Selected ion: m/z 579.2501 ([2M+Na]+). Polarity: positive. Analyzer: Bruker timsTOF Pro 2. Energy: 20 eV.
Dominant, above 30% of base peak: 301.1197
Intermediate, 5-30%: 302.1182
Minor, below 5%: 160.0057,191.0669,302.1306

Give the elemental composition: C11H22N2O4S
For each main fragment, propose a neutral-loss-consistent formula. 160.0057 C5H6NO3S+
What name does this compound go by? 2-{[(4-ethylpiperidin-1-yl)sulfonyl](methyl)amino}propanoic acid
Tentative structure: CN(C(C)C(=O)O)S(=O)(=O)N1CCC(CC)CC1
